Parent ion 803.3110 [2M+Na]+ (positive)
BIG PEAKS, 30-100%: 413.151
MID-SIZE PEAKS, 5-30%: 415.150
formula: C20H26N2O4S
instrument: Bruker timsTOF Pro 2
collision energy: stepped 20/40/60 eV
ccs: 291.2
